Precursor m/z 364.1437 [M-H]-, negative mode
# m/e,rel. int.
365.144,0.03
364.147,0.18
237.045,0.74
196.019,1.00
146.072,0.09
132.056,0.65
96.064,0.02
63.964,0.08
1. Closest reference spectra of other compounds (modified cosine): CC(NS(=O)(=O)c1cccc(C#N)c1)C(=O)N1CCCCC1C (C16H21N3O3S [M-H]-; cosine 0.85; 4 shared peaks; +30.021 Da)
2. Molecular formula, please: C16H23N5O3S
3. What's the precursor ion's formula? C16H22N5O3S-
4. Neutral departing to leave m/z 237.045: C7H13NO
5. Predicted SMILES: CC(NS(=O)(=O)c1cnc2c(cnn2C)c1)C(=O)N1CCCCC1C
6. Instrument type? Bruker timsTOF Pro 2
7. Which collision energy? 40 eV
8. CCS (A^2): 186.7
